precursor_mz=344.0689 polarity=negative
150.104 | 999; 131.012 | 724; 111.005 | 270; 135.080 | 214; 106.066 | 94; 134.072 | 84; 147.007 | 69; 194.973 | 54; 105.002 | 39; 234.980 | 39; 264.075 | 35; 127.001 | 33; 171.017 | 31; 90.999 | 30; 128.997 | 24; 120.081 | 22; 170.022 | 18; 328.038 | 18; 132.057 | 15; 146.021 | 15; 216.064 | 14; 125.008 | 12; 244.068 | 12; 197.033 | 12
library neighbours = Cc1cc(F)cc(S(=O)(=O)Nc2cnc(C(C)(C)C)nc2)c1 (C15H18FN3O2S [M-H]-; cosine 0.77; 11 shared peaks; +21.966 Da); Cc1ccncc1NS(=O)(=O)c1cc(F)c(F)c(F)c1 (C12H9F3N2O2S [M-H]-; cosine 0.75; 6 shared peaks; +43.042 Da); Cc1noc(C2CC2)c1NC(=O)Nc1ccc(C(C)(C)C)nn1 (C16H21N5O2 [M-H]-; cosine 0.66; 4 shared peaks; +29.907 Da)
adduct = [M-H]-
candidate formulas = C20H7N7 (-0.3 ppm), C14H14F3N3O2S (+0.9 ppm), C10H16N7O3PS (-3.2 ppm), C11H21ClNO7P (+5.1 ppm); 95 CHNOPSFCl formulas within 10 ppm
formula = C14H14F3N3O2S
precursor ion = C14H13F3N3O2S-
smiles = CC(C)(C)c1ccc(NS(=O)(=O)c2cc(F)c(F)c(F)c2)nn1
instrument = Bruker timsTOF Pro 2
collision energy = 60 eV
ccs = 175.7
